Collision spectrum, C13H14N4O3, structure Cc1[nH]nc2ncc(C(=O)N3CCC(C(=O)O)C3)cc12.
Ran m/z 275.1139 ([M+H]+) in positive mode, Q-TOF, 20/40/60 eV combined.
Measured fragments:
Ion m/z: 275.1148, 162.0671, 160.0517, 134.0708, 132.0564, 106.0659, 106.0431, 105.0460, 93.0452, 78.0353, 77.0394
INTENSITY: 100, 67, 32, 8, 30, 2, 2, 7, 2, 4, 4
CCS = 164.9
